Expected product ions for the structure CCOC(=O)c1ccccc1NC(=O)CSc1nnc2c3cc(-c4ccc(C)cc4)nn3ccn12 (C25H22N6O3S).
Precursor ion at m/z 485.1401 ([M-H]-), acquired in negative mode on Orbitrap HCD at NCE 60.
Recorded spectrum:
mz,intensity,formula
149.006,12,C8H5OS-
182.072,12,
248.094,100,C14H10N5-
280.066,23,C14H10N5S-
